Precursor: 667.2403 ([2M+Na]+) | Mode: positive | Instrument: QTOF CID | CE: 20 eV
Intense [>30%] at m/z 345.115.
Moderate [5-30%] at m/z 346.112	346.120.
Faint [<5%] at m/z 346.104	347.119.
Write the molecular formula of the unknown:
C15H16F2N4O2
